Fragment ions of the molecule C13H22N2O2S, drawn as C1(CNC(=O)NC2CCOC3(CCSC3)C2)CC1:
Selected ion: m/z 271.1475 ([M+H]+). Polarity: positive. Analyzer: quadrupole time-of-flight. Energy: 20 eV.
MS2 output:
up to 5%: 113.043 [C6H9S+]; 123.080 [C8H11O+]
5 to 30%: 72.082 [C4H10N+]; 74.061 [C3H8NO+]; 105.070 [C8H9+]; 127.059 [C7H11S+]; 139.058 [C8H11S+]; 156.085 [C8H14NS+]; 171.114 [C8H15N2O2+]
over 30%: 115.088 [C5H11N2O+]; 157.069 [C8H13OS+]; 174.096 [C8H16NOS+]; 271.148 [C13H23N2O2S+]
Collision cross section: 164.1
